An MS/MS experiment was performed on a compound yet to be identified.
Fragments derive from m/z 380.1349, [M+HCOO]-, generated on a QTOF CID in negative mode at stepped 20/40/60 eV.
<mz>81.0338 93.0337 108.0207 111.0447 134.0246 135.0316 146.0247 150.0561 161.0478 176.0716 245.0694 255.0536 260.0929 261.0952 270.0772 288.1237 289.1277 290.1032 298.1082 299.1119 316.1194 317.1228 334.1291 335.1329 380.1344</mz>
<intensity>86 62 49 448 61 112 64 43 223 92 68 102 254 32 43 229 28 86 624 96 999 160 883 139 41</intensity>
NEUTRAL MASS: 335.1369
PRECURSOR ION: C18H22NO8-
FRAGMENTS: 334.1291 C17H20NO6-, 316.1194 C17H18NO5-, 298.1082 C17H16NO4-, 260.0929 C14H14NO4-, 111.0447 C6H7O2-
NEUTRAL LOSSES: CH2O2 (formic acid from the adduct) to 334.1291
FORMULA: C17H21NO6
RDBE: 8
GROUPS: amide, alcohol, methoxy, benzene ring
SMILES: COc1ccc2c(c1)C(NC(=O)C1=CC(O)C(O)C(O)C1)CCO2
